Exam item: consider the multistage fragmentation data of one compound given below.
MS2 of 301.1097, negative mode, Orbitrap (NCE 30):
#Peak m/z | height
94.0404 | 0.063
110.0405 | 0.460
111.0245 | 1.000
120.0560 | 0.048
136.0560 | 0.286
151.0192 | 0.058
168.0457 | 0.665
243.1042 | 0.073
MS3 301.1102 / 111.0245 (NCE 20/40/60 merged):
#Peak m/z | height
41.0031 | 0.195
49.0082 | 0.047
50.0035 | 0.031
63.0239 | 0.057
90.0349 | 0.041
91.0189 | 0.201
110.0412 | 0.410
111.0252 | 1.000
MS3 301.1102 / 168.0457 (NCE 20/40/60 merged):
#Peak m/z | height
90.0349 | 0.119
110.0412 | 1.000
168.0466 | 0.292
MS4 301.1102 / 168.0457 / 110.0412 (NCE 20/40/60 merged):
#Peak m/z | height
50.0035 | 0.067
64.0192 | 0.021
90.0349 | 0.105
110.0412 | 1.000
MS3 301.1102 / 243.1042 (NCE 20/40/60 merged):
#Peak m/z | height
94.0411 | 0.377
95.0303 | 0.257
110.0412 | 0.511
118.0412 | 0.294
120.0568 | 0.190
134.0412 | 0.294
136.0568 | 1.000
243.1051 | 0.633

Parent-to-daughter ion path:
C15H14FN4O2-, minus C2H2O2 gives C13H12FN4-
1. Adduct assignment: [M-H]-
2. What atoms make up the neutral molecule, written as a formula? C15H15FN4O2
3. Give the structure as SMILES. O=C(COc1ccc(F)cc1)NC1CN(c2cnccn2)C1
